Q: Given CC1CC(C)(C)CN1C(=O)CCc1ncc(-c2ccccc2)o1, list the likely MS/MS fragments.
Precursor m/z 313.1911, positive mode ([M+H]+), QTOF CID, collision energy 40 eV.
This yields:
(103.0547,39) / (114.1288,5) "C7H16N+" / (117.0707,4) / (158.0609,100) "C10H8NO+"
(172.0766,8) "C11H10NO+" / (200.0713,41) "C12H10NO2+"
